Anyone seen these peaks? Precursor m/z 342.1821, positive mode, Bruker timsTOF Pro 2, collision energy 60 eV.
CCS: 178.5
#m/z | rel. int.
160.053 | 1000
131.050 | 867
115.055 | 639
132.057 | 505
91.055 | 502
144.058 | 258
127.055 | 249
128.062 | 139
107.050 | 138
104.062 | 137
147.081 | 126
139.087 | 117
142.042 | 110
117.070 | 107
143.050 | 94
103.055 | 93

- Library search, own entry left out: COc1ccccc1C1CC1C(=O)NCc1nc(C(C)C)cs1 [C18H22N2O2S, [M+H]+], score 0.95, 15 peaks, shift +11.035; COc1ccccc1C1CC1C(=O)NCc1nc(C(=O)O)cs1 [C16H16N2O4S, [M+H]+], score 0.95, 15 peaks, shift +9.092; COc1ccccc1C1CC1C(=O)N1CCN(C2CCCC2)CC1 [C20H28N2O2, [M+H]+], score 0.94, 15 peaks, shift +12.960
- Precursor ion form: [M+H]+
- Elemental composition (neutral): C19H23N3O3
- What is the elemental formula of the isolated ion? C19H24N3O3+
- Which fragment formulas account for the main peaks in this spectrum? 160.053 C8H6N3O+, 131.050 C9H7O+, 115.055 C9H7+
- Structural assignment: COc1ccccc1C1CC1C(=O)N1CCCC(c2nc(C)no2)C1
